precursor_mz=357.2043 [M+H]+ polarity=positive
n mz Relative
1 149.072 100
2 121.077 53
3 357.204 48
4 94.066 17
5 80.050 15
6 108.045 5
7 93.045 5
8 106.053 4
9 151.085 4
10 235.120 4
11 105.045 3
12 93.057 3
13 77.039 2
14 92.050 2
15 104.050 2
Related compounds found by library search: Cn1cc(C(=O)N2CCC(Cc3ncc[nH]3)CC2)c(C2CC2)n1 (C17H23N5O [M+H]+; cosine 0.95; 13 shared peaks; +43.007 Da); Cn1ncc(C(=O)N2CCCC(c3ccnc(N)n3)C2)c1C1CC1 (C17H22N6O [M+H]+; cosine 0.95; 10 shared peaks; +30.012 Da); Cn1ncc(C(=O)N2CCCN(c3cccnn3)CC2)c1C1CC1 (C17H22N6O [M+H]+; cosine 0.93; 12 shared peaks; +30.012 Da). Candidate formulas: C23H29FS (-1.1 ppm), C18H24N6O2 (+2.7 ppm), C12H26F2N6O4 (-3.8 ppm); 47 CHNOPSFCl formulas within 10 ppm. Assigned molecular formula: C18H24N6O2. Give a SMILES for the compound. CN(C)c1nc(O)cc(C2CCN(C(=O)c3cn(C)nc3C3CC3)C2)n1. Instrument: Bruker timsTOF Pro 2. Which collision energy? stepped 20/40/60 eV. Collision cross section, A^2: 186.2.
